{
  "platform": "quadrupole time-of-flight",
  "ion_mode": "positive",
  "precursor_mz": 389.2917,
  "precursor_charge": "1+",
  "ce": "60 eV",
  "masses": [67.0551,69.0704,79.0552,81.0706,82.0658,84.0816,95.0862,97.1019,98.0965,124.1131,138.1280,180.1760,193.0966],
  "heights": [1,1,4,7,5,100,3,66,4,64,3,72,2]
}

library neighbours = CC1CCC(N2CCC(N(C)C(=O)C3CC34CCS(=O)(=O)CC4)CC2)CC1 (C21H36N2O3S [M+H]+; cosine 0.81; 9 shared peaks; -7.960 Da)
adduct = [M+H]+
formula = C22H36N4O2
precursor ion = C22H37N4O2+
fragments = 180.1760 C12H22N+, 97.1019 C7H13+, 84.0816 C5H10N+
smiles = N(CC1CCC(c2nc(C3CC3)no2)O1)C1CCN(C2CCCC(C)C2)CC1
